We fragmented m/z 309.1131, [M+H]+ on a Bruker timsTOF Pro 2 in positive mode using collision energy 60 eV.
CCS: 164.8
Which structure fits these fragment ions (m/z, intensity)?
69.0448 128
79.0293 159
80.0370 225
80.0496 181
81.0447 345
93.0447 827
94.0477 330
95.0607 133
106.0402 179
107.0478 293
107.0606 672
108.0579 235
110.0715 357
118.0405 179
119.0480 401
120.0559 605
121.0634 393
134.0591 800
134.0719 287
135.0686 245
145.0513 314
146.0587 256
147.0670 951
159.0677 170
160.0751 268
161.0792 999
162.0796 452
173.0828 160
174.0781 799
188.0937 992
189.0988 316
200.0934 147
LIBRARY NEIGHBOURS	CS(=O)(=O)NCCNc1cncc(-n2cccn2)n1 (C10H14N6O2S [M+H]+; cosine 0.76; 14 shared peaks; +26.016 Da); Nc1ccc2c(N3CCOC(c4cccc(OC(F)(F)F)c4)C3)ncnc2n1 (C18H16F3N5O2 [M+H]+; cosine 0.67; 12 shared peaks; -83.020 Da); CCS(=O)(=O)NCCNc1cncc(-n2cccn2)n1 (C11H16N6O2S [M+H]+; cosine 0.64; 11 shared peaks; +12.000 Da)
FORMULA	C12H16N6O2S
FRAGMENTS	188.0937 C9H10N5+; 174.0781 C8H8N5+; 147.0670 C7H7N4+
SMILES	CS(=O)(=O)N1CCN(c2cncc(-n3cccn3)n2)CC1
NAME	2-(4-methanesulfonylpiperazin-1-yl)-6-(1H-pyrazol-1-yl)pyrazine
